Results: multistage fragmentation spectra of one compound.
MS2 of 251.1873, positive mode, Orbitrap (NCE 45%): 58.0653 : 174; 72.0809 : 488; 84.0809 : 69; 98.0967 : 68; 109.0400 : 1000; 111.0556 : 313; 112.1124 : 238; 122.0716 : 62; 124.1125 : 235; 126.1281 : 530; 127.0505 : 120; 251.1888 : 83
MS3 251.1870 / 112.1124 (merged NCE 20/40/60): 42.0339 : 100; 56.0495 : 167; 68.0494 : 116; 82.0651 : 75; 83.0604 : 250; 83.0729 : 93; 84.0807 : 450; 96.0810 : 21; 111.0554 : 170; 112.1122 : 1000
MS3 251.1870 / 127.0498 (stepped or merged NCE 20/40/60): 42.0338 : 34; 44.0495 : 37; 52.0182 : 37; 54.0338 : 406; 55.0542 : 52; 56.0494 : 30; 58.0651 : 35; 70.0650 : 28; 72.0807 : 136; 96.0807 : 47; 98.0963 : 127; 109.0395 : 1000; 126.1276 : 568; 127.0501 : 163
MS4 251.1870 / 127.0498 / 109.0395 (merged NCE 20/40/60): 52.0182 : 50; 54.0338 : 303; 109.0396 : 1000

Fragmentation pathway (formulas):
C13H23N4O+, minus C6H9N3O gives C7H14N+
ADDUCT	[M+H]+
FORMULA	C13H22N4O
SMILES	CCN1CCCC(CNC(=O)c2ccn(C)n2)C1
